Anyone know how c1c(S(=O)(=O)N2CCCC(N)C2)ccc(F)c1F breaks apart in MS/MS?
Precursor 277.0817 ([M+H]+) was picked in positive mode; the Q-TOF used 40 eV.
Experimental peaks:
```
113.0201:100 "C6H3F2+"
176.9822:43 "C6H3F2O2S+"
141.0263:30
260.0558:3 "C11H12F2NO2S+"
131.0306:2
206.0090:2 "C7H6F2NO2S+"
83.0733:2 "C5H9N+"
82.0659:2 "C5H8N+"
```
